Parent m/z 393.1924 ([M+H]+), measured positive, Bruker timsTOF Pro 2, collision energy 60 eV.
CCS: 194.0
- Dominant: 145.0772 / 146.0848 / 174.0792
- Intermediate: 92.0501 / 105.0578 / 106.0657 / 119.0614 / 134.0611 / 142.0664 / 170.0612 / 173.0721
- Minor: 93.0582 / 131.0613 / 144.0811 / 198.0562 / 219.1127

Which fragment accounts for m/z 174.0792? C10H10N2O+
Determine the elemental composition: C22H24N4O3
Total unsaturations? 13
Substructures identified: amide, aniline nitrogen, benzene ring, pyridine, morpholine, pyrimidine
SMILES: Cc1c(NCc2cc(=O)n3cccc(C)c3n2)cccc1C(=O)N1CCOCC1
